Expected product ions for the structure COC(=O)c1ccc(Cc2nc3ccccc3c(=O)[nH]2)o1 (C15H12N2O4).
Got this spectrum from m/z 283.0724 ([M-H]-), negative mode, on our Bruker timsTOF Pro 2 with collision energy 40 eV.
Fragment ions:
0-5% at m/z 173.072, 166.054.
5-30% at m/z 223.052 [C13H7N2O2-], 194.049, 183.057, 169.041, 158.049 [C9H6N2O-].
30-100% at m/z 195.057 [C12H7N2O-].
Ion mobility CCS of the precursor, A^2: 169.7
